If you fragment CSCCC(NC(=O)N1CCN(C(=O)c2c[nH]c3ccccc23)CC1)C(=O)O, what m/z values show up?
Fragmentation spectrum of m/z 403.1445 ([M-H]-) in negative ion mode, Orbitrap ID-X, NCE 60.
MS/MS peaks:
```text
• 41.998|0.24
• 46.995|1.00
• 52.019|0.02
• 82.029|0.03
• 83.013|0.07
• 116.050|0.10
• 126.019|0.07
• 131.016|0.06
• 174.022|0.09
• 228.112|0.43
```
